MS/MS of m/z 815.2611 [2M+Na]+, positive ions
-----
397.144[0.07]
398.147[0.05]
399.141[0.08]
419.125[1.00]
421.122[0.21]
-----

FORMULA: C21H21ClN4O2
INSTRUMENT: Bruker timsTOF Pro 2
COLLISION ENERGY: 20 eV
CCS: 278.4
